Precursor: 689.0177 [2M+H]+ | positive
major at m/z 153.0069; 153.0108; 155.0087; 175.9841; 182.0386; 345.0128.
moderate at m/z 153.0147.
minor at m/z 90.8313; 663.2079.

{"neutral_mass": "344.0056", "formula": "C13H13ClN2O3S2", "precursor_ion": "C26H27Cl2N4O6S4+", "smiles": "Cc1c(Cl)cccc1C(=O)NCc1ccc(S(N)(=O)=O)s1", "instrument": "Bruker timsTOF Pro 2", "collision_energy": "40 eV", "ccs": "233.5"}
